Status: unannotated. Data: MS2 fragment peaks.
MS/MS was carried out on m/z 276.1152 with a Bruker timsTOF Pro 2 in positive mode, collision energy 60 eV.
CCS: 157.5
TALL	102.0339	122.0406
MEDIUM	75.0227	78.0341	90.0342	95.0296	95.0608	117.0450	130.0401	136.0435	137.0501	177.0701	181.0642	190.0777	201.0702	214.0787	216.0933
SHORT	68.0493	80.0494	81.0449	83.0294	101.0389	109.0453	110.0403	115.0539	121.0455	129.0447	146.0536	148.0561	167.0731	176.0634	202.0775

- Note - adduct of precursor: [M+H]+
- Computed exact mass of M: 275.1070
- Which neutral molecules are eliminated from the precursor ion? C3H6O2 (C3H6O2 (methyl acetate or propionic acid)) to 202.0775
- Elemental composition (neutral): C14H14FN3O2
- Compound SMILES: COC(=O)C1CCc2nnc(-c3ccccc3F)n2C1
